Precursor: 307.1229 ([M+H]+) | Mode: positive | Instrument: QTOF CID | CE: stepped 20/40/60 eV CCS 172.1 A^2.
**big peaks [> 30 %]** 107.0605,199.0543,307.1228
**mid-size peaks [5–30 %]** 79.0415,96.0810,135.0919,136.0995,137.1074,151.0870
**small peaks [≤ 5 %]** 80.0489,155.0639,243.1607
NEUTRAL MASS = 306.1150
PRECURSOR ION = C14H19N4O2S+
FRAGMENTS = 199.0543 C8H11N2O2S+; 137.1074 C8H13N2+; 107.0605 C6H7N2+
FORMULA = C14H18N4O2S
RDBE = 8
GROUPS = aniline nitrogen, sulfonamide, pyridine, imidazole
SMILES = CC1CCCc2nc(S(=O)(=O)N(C)c3cccnc3)cn21
